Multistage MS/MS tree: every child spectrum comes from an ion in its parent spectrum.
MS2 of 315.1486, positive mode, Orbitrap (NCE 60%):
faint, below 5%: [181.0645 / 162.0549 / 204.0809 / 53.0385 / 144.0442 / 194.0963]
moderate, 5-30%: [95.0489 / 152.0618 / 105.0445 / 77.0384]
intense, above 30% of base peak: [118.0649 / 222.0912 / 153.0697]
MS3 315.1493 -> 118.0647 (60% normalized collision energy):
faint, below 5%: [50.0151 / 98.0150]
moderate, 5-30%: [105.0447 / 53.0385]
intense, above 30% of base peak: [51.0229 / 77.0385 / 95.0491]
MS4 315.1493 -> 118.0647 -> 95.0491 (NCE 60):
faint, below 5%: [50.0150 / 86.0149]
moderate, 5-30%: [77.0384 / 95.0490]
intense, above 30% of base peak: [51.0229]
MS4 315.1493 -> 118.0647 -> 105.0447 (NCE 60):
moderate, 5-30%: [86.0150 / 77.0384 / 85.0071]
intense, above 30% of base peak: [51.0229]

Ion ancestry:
C21H19N2O+ -(C13H11NO)-> C8H8N+
Adduct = [M+H]+
Formula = C21H18N2O
Smiles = CC1=Nc2ccccc2C(O)(c2ccccc2)N1c1ccccc1
